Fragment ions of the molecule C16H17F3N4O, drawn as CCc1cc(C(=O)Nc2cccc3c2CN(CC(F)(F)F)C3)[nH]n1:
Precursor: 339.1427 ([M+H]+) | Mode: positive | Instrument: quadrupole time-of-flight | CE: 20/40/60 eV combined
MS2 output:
strong (>30%): 123.056 339.144
medium (5-30%): 217.096 228.114 240.114
weak (<5%): 145.077 215.080 337.128
CCS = 180.0
